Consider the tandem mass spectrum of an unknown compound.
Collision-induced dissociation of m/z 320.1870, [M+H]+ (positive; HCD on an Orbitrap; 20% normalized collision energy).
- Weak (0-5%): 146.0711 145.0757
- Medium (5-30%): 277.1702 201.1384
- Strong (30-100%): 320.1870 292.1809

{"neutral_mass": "319.1797", "precursor_ion": "C19H22N5+", "formula": "C19H21N5", "rdbe": "12", "groups": "benzene ring; piperidine", "smiles": "c1ccc(CC2CCN(c3nnnn3-c3ccccc3)CC2)cc1"}
